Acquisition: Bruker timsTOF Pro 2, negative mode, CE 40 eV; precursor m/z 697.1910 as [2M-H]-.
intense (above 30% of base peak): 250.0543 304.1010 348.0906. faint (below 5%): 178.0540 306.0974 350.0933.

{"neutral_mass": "349.0984", "precursor_ion": "C34H37N2O10S2-", "fragments": "348.0906 C17H18NO5S-, 304.1010 C16H18NO3S-, 250.0543 C12H12NO3S-, 178.0540 C6H12NO3S-", "formula": "C17H19NO5S", "rdbe": "9", "groups": "carboxylic acid, sulfonamide, benzene ring", "smiles": "O=S(=O)(NCCOC1CCC1)c1cc(C(=O)O)c2ccccc2c1"}
